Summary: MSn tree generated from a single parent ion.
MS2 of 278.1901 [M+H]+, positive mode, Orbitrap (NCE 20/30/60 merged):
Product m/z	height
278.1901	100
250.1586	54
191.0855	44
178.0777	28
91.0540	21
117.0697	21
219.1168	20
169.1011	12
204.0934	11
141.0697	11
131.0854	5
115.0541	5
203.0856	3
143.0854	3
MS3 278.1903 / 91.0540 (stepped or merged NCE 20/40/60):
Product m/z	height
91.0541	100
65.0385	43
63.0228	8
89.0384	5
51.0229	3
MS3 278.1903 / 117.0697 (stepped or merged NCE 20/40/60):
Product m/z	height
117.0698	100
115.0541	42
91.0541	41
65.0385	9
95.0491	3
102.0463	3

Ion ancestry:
C20H24N+, minus C13H17N gives C7H7+
C20H24N+, minus C11H15N gives C9H9+
{"formula": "C20H23N", "smiles": "CNCCCC12CCC(c3ccccc31)c1ccccc12", "name": "maprotiline"}
